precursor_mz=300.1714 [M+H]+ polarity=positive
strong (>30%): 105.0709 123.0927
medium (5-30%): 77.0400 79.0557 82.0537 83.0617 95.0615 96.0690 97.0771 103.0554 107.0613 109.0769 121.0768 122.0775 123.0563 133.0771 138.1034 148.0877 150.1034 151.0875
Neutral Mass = 299.1634
Candidate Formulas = C12H24F3N3S (-0.6 ppm), C17H21N3O2 (+2.5 ppm), C16H26ClNO2 (-3.6 ppm), C10H26FN5S2 (+9.2 ppm); 22 CHNOPSFCl formulas within 10 ppm
Formula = C17H21N3O2
Diagnostic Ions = 77.0400 = phenyl
Smiles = Cc1ccccc1CC(=O)NC1CCOC1c1nccn1C
Instrument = Bruker timsTOF Pro 2
Collision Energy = 60 eV
Ccs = 170.7
